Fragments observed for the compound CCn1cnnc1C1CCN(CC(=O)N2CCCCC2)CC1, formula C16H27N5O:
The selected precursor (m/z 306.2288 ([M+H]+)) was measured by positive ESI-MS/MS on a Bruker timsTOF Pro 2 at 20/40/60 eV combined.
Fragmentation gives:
moz = 96.0810; int = 100; ann = C6H10N+ | moz = 306.2293; int = 73; ann = C16H28N5O+ | moz = 193.1455; int = 33; ann = C10H17N4+ | moz = 94.0650; int = 5; ann = C6H8N+ | moz = 81.0574; int = 4; ann = C5H7N+
moz = 79.0543; int = 2; ann = C6H7+ | moz = 80.0494; int = 2; ann = C5H6N+
